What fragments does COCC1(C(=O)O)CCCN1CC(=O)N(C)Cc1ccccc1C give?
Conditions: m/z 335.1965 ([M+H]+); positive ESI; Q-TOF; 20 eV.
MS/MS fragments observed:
# high (over 30%)
172.0977; 289.1913; 335.1967
# mid (5 to 30%)
105.0699; 136.1127; 303.1708
# low (up to 5%)
114.0917; 144.1023; 185.1285; 229.1190
